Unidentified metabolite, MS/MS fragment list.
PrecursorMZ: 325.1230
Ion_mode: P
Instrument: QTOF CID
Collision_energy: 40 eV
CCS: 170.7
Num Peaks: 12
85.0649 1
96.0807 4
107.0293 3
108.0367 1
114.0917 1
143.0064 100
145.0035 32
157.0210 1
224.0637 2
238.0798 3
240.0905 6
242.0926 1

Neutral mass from [M+H]+: 325.1230 - 1.0073 = 324.1157 Da.
Accurate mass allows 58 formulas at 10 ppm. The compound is C15H18ClFN4O (+1.3 ppm, 8 rings plus double bonds).
Sub-formulas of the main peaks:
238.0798 C13H14ClFN+, loss of C2H5N3O
143.0064 C7H5ClF+, loss of C8H14N4O
96.0807 C6H10N+, loss of C9H9ClFN3O
Proposed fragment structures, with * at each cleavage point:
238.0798 *CC1(*)CCCN(Cc2ccc(Cl)c(F)c2)C1
143.0064 *Cc1ccc(Cl)c(F)c1
The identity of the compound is OC1(Cn2ccnn2)CCCN(Cc2ccc(Cl)c(F)c2)C1, formula C15H18ClFN4O.
